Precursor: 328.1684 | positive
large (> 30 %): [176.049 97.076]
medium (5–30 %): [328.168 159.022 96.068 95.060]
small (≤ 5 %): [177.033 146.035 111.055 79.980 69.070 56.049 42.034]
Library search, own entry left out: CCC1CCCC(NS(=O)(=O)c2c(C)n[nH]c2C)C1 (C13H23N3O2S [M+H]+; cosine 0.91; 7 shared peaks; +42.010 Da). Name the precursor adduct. [M+H]+. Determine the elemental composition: C15H25N3O3S. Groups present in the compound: amide, sulfonamide, pyrazole. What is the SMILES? Cc1nn(C)cc1S(=O)(=O)NC(=O)CC1CCC(C)(C)CC1. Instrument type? Orbitrap ID-X. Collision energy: merged NCE 20/30/60.
